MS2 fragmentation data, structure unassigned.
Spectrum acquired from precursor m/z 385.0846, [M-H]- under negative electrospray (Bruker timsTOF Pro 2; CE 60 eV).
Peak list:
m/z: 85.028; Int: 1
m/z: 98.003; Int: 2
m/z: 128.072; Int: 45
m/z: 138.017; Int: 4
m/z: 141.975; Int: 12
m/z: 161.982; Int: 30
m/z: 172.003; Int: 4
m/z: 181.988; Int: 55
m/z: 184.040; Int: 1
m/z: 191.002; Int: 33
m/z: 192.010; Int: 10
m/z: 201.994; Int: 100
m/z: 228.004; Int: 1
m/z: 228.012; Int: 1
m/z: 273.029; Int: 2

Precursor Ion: C17H16F3N2O3S-
Fragments: 201.994 C8H3F3NS-; 181.988 C8H2F2NS-; 128.072 C6H10NO2-
Formula: C17H17F3N2O3S
Groups: carboxylic acid, amide, benzene ring, pyrrolidine, thiazole, trifluoromethyl
Smiles: CC1(C(=O)O)CCN(C(=O)CCc2nc3cc(C(F)(F)F)ccc3s2)C1
Name: 3-methyl-1-{3-[5-(trifluoromethyl)-1,3-benzothiazol-2-yl]propanoyl}pyrrolidine-3-carboxylic acid
